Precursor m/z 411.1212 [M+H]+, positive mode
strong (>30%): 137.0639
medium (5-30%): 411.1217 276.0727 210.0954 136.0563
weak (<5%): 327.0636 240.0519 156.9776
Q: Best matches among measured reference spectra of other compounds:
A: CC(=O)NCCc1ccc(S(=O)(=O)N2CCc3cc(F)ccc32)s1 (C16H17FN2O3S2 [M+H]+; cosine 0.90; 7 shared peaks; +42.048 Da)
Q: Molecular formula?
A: C19H23FN2O3S2
Q: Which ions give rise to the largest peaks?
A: 276.0727 C11H18NO3S2+; 136.0563 C8H7FN+
Q: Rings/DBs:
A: 9
Q: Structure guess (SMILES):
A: CC(C)(C)C(=O)NCCc1ccc(S(=O)(=O)N2CCc3cc(F)ccc32)s1
Q: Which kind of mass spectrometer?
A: Bruker timsTOF Pro 2
Q: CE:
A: 20 eV
Q: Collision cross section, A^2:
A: 198.5
